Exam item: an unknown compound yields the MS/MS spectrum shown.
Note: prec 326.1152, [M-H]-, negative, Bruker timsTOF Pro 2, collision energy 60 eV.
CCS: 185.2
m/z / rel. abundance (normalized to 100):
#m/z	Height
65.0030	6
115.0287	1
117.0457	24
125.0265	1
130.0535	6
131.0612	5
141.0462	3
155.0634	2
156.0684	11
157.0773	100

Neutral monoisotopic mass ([M-H]-): 326.1152 + 1.0073 = 327.1225 Da
Note: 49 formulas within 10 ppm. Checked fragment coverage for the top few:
C10H17N9O2S -0.4 ppm, 100%
C17H17N3O4 +1.7 ppm, 100%
C14H18FN3O5 -1.7 ppm, 100%
C15H22NO5P -3.3 ppm, 100%
C12H18ClN7O2 +4.4 ppm, 100%
Result: C17H17N3O4 (+1.7 ppm, RDBE 11). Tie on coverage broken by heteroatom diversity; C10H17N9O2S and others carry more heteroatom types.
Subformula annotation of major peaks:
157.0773 C10H9N2-, loss of C7H7NO4
156.0684 C7H10NO3-, loss of C10H6N2O
141.0462 C9H5N2-, loss of C8H11NO4
131.0612 C8H7N2-, loss of C9H9NO4
130.0535 C8H6N2-, loss of C9H10NO4
117.0457 C7H5N2-, loss of C10H11NO4
65.0030 C4HO-, loss of C13H15N3O3
Output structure CCC(NC(=O)c1cc(C(=O)OC)co1)c1nc2ccccc2[nH]1, formula C17H17N3O4.
